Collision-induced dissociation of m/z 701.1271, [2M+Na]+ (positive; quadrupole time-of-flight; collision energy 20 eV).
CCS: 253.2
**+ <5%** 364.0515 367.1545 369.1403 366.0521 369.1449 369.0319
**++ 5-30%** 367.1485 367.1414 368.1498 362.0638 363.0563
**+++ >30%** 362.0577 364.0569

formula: C16H18ClNO3S
precursor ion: C32H36Cl2N2NaO6S2+
